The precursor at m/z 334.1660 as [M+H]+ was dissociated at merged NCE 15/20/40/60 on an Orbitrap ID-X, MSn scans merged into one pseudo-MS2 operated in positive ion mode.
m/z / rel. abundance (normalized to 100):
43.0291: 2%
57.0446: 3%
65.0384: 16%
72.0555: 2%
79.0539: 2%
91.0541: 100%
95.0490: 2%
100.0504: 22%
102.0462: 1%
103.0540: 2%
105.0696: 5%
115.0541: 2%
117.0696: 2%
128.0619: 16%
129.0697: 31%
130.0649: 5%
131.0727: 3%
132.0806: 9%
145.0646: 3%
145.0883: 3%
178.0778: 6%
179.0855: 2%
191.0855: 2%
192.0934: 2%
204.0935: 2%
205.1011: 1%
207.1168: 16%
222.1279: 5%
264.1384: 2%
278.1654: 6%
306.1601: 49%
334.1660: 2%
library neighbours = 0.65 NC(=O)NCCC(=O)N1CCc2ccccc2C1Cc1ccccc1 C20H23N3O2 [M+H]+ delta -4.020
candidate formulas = C19H19N5O (-0.7 ppm), C13H24ClF4N3 (-2.3 ppm), C14H19F4N5 (+3.2 ppm); 17 CHNOPSFCl formulas within 5 ppm
formula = C19H19N5O
fragments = 129.0697 C10H9+; 128.0619 C10H8+; 91.0541 C7H7+
rdbe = 13
smiles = c1ccc(CC2c3ccccc3CCN2C(=O)Cn2cnnn2)cc1
